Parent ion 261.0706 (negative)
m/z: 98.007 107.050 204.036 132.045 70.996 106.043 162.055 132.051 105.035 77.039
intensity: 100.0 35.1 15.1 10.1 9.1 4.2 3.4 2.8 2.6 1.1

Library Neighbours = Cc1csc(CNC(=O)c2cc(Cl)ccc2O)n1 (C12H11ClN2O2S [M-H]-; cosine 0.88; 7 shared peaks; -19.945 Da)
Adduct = [M-H]-
Candidate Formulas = C13H14N2O2S (+1.1 ppm), C8H17F3N2S2 (-2.5 ppm), C10H18ClF3S (+3.4 ppm), C7H16F2N2O4S (-7.7 ppm), C5H10F4N6O2 (-8.6 ppm); 31 CHNOPSFCl formulas within 10 ppm
Formula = C13H14N2O2S
Precursor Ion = C13H13N2O2S-
Fragments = 204.036 C10H8N2OS-, 132.045 C8H6NO-, 107.050 C7H7O-, 106.043 C7H6O-, 98.007 C4H4NS-
Smiles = Cc1ccc(O)c(C(=O)NCc2nc(C)cs2)c1
Instrument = Bruker timsTOF Pro 2
Collision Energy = 40 eV
Ccs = 164.4
